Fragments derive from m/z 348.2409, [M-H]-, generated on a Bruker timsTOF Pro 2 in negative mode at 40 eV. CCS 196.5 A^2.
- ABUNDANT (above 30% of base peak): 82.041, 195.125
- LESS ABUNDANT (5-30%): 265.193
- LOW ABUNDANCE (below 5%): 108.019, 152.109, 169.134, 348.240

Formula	C18H31N5O2
Smiles	n1[nH]ccc1NC(=O)C(CC(C)C)NC(=O)C1CCN(CC(C)C)C1
